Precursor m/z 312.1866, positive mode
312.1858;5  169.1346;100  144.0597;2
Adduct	[M+H]+
Candidate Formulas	C19H22FN3 (-1.5 ppm), C10H25N5O6 (-3.7 ppm), C14H25N5OS (+4.3 ppm), C12H27FN3O3P (+6.2 ppm); 20 CHNOPSFCl formulas within 10 ppm
Formula	C14H25N5OS
Smiles	O=C(NCC(CC)N1CCCC1)Nc1nnc(C(C)C)s1
Name	3-[5-(propan-2-yl)-1,3,4-thiadiazol-2-yl]-1-[2-(pyrrolidin-1-yl)butyl]urea
Instrument	Bruker timsTOF Pro 2
Collision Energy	20 eV
Ccs	178.2
